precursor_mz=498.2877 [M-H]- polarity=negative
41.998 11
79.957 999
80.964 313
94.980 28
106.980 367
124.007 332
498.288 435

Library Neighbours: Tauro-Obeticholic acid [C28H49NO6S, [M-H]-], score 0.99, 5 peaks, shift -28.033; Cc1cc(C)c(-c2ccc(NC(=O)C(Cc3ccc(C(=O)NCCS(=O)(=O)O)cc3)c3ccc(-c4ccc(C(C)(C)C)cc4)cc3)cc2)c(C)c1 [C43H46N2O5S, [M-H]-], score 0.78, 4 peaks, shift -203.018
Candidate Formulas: C19H42FN7O5S (-0.5 ppm), C29H41NO6 (+3.2 ppm), C26H45NO6S (-3.6 ppm); 51 CHNOPSFCl formulas within 5 ppm
Formula: C26H45NO6S
Diagnostic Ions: 124.007 = taurine; 79.957 = SO3 radical anion
Rdbe: 5
Class: Steroids and steroid derivatives / Bile acids, alcohols and derivatives
Np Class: Terpenoids > Steroids
Smiles: CC(CCC(=O)NCCS(=O)(=O)O)C1CCC2C3C(O)CC4CC(O)CCC4(C)C3CCC12C
Main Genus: Homo
Instrument: Orbitrap ID-X
Collision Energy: stepped or merged NCE 20/60/75
